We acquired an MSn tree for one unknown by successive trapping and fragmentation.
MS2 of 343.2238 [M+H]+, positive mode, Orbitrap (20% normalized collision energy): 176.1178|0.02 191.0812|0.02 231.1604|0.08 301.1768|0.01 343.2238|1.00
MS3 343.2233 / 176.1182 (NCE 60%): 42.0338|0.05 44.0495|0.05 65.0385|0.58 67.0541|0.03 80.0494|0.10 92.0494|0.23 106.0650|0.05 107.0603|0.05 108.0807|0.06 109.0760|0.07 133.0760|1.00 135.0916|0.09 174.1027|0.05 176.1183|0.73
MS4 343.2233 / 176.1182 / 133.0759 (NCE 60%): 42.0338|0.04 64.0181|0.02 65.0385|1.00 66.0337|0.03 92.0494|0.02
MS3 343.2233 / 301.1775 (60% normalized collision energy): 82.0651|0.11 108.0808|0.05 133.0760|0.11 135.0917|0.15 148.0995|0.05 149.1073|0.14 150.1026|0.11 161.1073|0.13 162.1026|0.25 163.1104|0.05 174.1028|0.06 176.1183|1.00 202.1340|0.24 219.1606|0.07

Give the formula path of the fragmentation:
C18H27N6O+, minus C8H13N3O gives C10H14N3+, minus C2H5N gives C8H9N2+
C18H27N6O+, minus C3H6 gives C15H21N6O+
Q: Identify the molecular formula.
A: C18H26N6O
Q: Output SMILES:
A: Cc1nc2c(c(N3CCN(Cc4nc(C(C)C)no4)CC3)n1)CCC2
Q: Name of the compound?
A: 1-{2-methyl-5H,6H,7H-cyclopenta[d]pyrimidin-4-yl}-4-{[3-(propan-2-yl)-1,2,4-oxadiazol-5-yl]methyl}piperazine
